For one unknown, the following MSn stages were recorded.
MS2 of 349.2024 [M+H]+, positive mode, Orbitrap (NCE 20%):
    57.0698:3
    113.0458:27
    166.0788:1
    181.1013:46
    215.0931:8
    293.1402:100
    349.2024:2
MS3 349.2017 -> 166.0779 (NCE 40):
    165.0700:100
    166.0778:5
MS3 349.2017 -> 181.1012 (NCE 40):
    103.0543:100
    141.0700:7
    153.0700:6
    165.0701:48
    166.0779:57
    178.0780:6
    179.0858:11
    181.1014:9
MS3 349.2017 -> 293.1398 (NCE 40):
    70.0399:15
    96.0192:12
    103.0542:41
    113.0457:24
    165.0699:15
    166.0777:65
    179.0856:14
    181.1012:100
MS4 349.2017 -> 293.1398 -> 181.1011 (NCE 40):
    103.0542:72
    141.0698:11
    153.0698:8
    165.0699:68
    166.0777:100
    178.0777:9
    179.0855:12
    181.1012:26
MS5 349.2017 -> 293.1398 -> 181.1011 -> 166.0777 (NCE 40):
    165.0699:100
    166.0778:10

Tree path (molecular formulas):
C21H25N4O+ -(C8H15N4O)-> C13H10+
C21H25N4O+ -(C7H12N4O)-> C14H13+
C21H25N4O+ -(C4H8)-> C17H17N4O+ -(C3H4N4O)-> C14H13+ -(CH3)-> C13H10+
FORMULA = C21H24N4O
SMILES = CC(C)(C)n1cnc(C(=O)NCC(c2ccccc2)c2ccccc2)n1
